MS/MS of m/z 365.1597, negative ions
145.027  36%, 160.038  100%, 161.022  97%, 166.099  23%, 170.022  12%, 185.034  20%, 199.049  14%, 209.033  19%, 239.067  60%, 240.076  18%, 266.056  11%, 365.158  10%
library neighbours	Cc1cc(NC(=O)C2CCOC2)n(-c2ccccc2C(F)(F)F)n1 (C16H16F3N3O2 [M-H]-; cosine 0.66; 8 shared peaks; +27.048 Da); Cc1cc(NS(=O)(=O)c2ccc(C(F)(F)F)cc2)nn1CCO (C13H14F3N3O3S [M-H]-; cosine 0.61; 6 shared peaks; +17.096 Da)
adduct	[M-H]-
neutral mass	366.1667
candidate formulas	C18H21F3N4O (+0.6 ppm), C20H27FO3S (+1.3 ppm), C15H31ClN4S2 (-2.4 ppm), C15H22F4N4O2 (-2.5 ppm), C10H22F4N6O4 (+8.5 ppm); 67 CHNOPSFCl formulas within 10 ppm
formula	C18H21F3N4O
name	(2S,4S)-2-methyl-N-{3-methyl-1-[3-(trifluoromethyl)phenyl]-1H-pyrazol-5-yl}piperidine-4-carboxamide
smiles	C1C(C)NCCC1C(=O)Nc1cc(C)nn1-c1cccc(C(F)(F)F)c1
instrument	Bruker timsTOF Pro 2
collision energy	60 eV
ccs	187.1
